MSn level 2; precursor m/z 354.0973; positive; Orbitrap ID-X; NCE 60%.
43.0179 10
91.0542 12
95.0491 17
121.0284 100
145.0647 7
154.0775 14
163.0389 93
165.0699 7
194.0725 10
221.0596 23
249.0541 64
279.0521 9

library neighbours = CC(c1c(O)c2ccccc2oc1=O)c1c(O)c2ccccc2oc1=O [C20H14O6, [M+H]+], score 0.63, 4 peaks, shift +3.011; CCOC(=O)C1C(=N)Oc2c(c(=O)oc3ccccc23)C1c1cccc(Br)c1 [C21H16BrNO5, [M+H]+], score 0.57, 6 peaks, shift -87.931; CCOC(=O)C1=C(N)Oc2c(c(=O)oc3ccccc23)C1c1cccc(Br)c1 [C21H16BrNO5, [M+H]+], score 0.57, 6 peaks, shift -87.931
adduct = [M+H]+
formula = C19H15NO6
fragments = 249.0541 C16H9O3+, 163.0389 C9H7O3+, 121.0284 C7H5O2+
class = Hydroxycoumarins
smiles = c1(=O)oc2ccccc2c(O)c1C(CC(C)=O)c1ccc([N+](=O)[O-])cc1
name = Acenocoumarol
